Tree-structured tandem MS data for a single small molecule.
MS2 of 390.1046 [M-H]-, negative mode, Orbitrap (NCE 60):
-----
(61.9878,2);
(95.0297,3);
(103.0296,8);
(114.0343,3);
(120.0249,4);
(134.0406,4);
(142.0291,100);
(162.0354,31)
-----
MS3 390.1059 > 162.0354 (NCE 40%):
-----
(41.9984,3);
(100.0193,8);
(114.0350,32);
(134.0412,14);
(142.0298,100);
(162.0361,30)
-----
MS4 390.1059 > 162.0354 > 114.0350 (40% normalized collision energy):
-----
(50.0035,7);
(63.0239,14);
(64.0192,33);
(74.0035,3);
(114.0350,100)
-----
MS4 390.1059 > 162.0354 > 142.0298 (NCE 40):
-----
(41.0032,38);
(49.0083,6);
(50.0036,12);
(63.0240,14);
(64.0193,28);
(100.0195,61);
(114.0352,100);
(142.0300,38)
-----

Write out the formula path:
C22H14F2N3O2- -(C10H10F2N2O2)-> C12H4N- -(C4)-> C8H4N-
Q: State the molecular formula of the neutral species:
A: C22H15F2N3O2
Q: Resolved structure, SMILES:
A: O=C(NC(c1cccc(F)c1)c1ccccn1)c1cc(=O)[nH]c2ccc(F)cc12
